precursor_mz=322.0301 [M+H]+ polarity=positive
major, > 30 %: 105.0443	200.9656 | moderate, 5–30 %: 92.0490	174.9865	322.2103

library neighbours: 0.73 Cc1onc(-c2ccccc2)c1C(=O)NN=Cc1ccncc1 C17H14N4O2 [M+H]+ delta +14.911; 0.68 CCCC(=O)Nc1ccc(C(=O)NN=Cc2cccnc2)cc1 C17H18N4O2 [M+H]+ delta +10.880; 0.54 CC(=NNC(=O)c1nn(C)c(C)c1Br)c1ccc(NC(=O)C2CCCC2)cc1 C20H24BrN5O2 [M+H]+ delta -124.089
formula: C12H12BrN5O
precursor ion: C12H13BrN5O+
fragments: 200.9656 C6H6BrN2O+; 174.9865 C5H8BrN2+; 105.0443 C6H5N2+
rdbe: 9
groups: amide; pyridine; pyrazole; aryl bromide
smiles: Cc1nn(C)c(C(=O)NN=Cc2cccnc2)c1Br
instrument: Orbitrap ID-X
collision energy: 45% (normalized)
